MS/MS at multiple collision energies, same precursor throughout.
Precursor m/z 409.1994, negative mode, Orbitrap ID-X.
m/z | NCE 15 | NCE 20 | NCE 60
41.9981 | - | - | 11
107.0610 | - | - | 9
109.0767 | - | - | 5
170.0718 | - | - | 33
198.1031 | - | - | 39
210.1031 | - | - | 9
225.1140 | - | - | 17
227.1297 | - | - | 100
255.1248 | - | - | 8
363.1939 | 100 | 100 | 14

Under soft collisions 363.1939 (C20H23N6O-) leads; under hard collisions 227.1297 (C13H15N4-) leads.
Which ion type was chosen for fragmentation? [M+HCOO]-. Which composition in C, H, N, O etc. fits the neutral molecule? C20H24N6O. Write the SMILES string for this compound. CC(C)(C(=O)N1CCC(c2nc(-c3ccccc3)n[nH]2)CC1)c1cnc[nH]1.
